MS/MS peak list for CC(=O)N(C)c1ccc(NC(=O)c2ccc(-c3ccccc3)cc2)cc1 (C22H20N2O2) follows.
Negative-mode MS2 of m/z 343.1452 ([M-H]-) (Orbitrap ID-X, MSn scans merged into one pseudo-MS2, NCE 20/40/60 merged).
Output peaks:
Peak	mz	Abundance	label
1	41.9984	32.3	CNO-
2	104.0381	46.0
3	119.0616	16.0	C7H7N2-
4	147.0564	64.5	C8H7N2O-
5	159.0200	96.2
6	189.0668	23.7	C10H9N2O2-
7	313.0981	57.8	C20H13N2O2-
8	343.1450	100.0	C22H19N2O2-
